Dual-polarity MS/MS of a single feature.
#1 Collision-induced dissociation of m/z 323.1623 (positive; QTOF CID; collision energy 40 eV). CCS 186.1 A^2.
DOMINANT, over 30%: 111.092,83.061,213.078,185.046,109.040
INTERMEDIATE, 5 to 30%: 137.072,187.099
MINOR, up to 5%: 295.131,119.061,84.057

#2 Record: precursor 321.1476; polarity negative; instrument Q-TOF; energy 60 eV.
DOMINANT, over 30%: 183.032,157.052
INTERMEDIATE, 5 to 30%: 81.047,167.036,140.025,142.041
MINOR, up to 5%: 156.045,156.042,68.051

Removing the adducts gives 322.1550 from 323.1623 as [M+H]+, 322.1549 from 321.1476 as [M-H]-.
FORMULA: C17H18N6O
FRAGMENTS: from the [M-H]- precursor, 183.032 C9H3N4O-; 167.036 C9H3N4-; 157.052 C8H5N4-; 140.025 C8H2N3-; 81.047 C4H5N2-
SMILES: CCn1nc(C)cc1C(=O)Nc1nc2cc(C#N)ccc2n1CC
